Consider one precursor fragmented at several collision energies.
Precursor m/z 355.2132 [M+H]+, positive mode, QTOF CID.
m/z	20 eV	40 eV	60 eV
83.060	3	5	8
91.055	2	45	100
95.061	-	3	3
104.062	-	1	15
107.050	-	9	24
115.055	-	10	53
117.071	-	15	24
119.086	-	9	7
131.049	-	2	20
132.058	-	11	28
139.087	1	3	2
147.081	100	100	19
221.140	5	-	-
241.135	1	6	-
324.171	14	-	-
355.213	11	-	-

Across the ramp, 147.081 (C10H11O+) is the base peak at the low end and 91.055 (C7H7+) at the high end.
Which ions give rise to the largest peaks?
324.171 C19H22N3O2+, 147.081 C10H11O+, 132.058 C7H6N3+, 131.049 C9H7O+, 117.071 C9H9+, 115.055 C9H7+, 107.050 C7H7O+, 104.062 C8H8+
Empirical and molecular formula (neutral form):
C20H26N4O2
Suggested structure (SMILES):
COc1ccccc1C=CCNC1CCC(=O)N(C)C1c1nccn1C
Putative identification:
(5R,6R)-5-{[3-(2-methoxyphenyl)prop-2-en-1-yl]amino}-1-methyl-6-(1-methyl-1H-imidazol-2-yl)piperidin-2-one
